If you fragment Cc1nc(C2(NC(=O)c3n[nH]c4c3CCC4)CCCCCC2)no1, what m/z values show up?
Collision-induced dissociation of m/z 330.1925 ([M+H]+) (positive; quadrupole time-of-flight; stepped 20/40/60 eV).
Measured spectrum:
m/z: 77.039, rel: 3 | m/z: 93.071, rel: 2, assignment: C7H9+ | m/z: 95.086, rel: 7, assignment: C7H11+ | m/z: 112.113, rel: 4, assignment: C7H14N+ | m/z: 120.082, rel: 2, assignment: C8H10N+
m/z: 135.056, rel: 100, assignment: C7H7N2O+ | m/z: 137.108, rel: 21, assignment: C8H13N2+ | m/z: 152.083, rel: 44, assignment: C7H10N3O+ | m/z: 179.119, rel: 6, assignment: C10H15N2O+ | m/z: 246.161, rel: 9, assignment: C14H20N3O+
m/z: 330.193, rel: 5, assignment: C17H24N5O2+
